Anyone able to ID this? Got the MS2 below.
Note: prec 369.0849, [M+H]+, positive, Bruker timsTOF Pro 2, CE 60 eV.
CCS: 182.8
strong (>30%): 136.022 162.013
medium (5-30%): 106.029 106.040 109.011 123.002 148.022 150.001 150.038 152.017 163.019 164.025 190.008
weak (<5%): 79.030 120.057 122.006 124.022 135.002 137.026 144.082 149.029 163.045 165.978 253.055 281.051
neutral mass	368.0766
fragments	162.013 C7H4N3S+, 152.017 C7H6NOS+, 136.022 C7H6NS+
formula	C18H16N4OS2
groups	amide, thioether, benzene ring, thiazole, pyrimidine
smiles	CC1CSc2ccccc2N(C(=O)c2cnc(-c3ncccn3)s2)C1
